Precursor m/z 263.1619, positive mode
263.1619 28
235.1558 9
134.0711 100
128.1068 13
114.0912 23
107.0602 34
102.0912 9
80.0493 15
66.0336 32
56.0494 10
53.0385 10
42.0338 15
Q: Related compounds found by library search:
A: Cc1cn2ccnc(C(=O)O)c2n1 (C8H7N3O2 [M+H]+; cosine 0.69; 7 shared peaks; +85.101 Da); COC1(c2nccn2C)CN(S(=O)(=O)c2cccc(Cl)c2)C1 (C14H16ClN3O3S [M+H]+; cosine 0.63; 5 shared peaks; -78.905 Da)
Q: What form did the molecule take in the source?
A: [M+H]+
Q: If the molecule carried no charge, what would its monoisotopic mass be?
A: 262.1542
Q: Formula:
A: C12H18N6O
Q: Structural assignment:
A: CC1COCCN1Cc1cn(-c2cnn(C)c2)nn1
Q: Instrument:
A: Orbitrap ID-X, MSn scans merged into one pseudo-MS2
Q: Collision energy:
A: NCE 20/30/40/60 merged
